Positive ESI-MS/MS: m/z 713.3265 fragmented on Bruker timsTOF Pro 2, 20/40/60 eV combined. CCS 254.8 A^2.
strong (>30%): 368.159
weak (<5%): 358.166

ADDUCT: [2M+Na]+
FORMULA: C18H23N3O4
PRECURSOR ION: C36H46N6NaO8+
